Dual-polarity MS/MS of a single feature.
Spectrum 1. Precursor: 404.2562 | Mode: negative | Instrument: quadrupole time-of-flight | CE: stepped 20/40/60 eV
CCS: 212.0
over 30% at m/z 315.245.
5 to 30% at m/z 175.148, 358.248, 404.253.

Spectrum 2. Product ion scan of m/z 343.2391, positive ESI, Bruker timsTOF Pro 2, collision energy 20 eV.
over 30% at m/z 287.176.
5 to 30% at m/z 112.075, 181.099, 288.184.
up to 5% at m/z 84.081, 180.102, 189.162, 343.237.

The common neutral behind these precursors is 359.2580 from 404.2562 as [M+HCOO]-; 359.2584 from 343.2391 as [M+H-NH3]+.
Q: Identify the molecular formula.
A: C21H33N3O2
Q: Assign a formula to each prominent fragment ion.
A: from the [M+H-NH3]+ precursor, 288.184 C17H24N2O2+; 287.176 C17H23N2O2+; 189.162 C14H21+; 112.075 C6H10NO+
Q: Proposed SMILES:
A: Cc1cc(C(C)(C)C)cc(C)c1CCNC(=O)C1CCN(C(N)=O)CC1
